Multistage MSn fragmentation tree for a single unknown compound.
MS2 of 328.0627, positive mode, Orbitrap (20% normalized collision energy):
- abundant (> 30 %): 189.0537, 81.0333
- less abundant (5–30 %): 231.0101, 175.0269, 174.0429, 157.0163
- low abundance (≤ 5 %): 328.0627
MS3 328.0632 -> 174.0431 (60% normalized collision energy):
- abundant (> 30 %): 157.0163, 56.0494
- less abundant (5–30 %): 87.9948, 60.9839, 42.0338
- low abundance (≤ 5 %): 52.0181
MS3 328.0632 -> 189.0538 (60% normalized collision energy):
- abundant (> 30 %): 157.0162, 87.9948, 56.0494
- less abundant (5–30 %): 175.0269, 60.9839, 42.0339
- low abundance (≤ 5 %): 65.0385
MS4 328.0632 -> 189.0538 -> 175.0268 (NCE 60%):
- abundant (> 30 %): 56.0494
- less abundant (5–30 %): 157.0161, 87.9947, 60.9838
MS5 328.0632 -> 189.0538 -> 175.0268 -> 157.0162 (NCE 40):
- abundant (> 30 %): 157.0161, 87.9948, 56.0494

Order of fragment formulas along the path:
C12H15ClN5O2S+ -(C6H6N2OS)-> C6H9ClN3O+
C12H15ClN5O2S+ -(C6H5NOS)-> C6H10ClN4O+
Question: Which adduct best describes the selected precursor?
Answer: [M+H]+
Question: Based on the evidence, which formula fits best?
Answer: C12H14ClN5O2S
Question: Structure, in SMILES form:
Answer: c1ccc(CNC(=S)NNC(=O)c2nn(C)c(C)c2Cl)o1
